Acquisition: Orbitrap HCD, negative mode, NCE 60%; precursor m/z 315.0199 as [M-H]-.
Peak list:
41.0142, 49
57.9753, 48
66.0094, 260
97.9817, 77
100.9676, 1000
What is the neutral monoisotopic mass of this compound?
316.0276
Which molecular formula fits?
C8H11F3N4O2S2
Deduced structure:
CC(CO)CNC(=O)Nc1nnc(SC(F)(F)F)s1
